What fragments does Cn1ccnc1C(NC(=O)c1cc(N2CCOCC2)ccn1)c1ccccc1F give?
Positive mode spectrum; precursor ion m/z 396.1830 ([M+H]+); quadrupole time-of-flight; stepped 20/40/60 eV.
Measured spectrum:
[121.0453,3];[128.0499,3] [C9H6N+];[148.0560,12];[163.0867,9] [C9H11N2O+];[188.0747,8] [C11H9FN2+];[189.0826,100] [C11H10FN2+];[314.1303,3] [C17H17FN3O2+];[396.1834,23] [C21H23FN5O2+]
Ion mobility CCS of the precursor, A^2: 199.8
